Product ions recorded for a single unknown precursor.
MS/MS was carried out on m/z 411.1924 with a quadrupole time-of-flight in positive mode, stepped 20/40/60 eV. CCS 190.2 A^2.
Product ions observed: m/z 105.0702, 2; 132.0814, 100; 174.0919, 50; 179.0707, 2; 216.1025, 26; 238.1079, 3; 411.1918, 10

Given [M+H]+, one obtains M = 411.1924 - 1.0073 = 410.1851 Da.
Note: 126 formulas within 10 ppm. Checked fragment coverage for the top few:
C20H27FN2O6 -0.5 ppm, 100%
C16H26N8O3S +0.6 ppm, 100%
C23H26N2O5 +2.3 ppm, 100%
Tie-break: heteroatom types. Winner C23H26N2O5 (+2.3 ppm, RDBE 12); runner-up C20H27FN2O6 needs more element kinds.
Explained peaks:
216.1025 C13H14NO2+, loss of C10H13NO3
174.0919 C11H12NO+, loss of C12H15NO4
132.0814 C9H10N+, loss of C14H17NO5
The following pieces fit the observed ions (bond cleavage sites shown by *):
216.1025 *C(=O)CC1c2ccccc2CCN1C(C)=O
174.0919 *C1c2ccccc2CCN1C(C)=O
132.0814 *C1c2ccccc2CCN1*
Conclusion: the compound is CC(=O)N1CCc2ccccc2C1CC(=O)NCCc1ccc(OCC(=O)O)cc1, formula C23H26N2O5.
